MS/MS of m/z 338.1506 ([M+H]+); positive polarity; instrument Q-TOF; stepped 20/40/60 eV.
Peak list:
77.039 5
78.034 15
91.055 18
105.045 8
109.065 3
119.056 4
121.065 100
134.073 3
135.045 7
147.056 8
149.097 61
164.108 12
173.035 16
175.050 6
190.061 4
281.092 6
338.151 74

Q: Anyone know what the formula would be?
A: C19H19N3O3
Q: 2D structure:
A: C(C)C(NC(=O)c1cnc2ccccn2c1=O)c1ccc(OC)cc1
